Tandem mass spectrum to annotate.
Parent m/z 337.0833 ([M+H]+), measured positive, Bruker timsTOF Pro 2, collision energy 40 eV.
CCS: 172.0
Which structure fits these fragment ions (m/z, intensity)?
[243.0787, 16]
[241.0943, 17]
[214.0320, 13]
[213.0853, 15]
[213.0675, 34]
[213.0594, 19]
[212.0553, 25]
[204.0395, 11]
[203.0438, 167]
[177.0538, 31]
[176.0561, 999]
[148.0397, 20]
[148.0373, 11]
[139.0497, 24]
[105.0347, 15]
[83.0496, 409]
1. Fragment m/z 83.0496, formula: C5H7O+
2. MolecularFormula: C13H15F3N2O3S
3. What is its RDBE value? 6
4. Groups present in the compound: amide, aniline nitrogen, sulfonamide, benzene ring, trifluoromethyl
5. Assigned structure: S(C)(=O)(=O)Nc1ccc(C(F)(F)F)cc1NC(=O)C1CCC1
